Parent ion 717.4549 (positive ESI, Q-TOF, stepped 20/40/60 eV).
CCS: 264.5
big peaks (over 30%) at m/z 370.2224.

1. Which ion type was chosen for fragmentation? [2M+Na]+
2. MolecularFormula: C18H29N5O2
3. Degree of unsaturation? 7
